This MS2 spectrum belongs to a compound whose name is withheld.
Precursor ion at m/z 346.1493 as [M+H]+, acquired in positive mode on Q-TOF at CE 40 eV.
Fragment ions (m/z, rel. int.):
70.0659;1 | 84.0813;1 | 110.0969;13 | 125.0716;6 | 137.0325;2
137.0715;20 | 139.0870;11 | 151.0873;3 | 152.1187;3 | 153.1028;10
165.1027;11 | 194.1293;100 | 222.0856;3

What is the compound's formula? C14H18F3N5O2. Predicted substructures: tertiary amine; piperidine; trifluoromethyl. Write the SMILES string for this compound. Cc1nnc(C2CCCN(Cc3nc(CC(F)(F)F)no3)C2C)o1.
